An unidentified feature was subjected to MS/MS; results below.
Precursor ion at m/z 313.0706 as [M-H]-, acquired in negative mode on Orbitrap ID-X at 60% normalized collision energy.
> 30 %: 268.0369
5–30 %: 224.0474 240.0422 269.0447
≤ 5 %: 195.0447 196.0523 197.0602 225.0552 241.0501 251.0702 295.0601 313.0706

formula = C17H14O6
smiles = CC(O)Cc1cc(O)c2c(c1)C(=O)c1cc(O)cc(O)c1C2=O
name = 1,3,8-trihydroxy-6-[(2S)-2-hydroxypropyl]anthracene-9,10-dione
reported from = Penicillium restrictum, Penicillium oxalicum, among others
